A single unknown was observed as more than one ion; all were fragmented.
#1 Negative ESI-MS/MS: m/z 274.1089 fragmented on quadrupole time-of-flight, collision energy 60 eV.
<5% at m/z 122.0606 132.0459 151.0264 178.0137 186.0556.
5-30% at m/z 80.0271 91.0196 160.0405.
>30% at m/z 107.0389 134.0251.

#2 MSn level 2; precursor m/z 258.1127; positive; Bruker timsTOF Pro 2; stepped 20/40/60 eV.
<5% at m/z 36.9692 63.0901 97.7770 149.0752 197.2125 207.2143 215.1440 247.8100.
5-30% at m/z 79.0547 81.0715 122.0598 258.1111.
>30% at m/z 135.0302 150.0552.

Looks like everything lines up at 275.1162 from 274.1089 as [M-H]-; 275.1160 from 258.1127 as [M+H-H2O]+ neutral.
Formula: C15H17NO4. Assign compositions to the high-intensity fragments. from the [M-H]- precursor, 160.0405 C9H6NO2-, 134.0251 C7H4NO2-, 107.0389 C6H5NO-, 91.0196 C6H3O-, 80.0271 C5H4O-. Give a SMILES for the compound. COc1cc(NC(=O)C2CC=CCC2)ccc1C(=O)O. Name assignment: 4-(cyclohex-3-ene-1-amido)-2-methoxybenzoic acid.
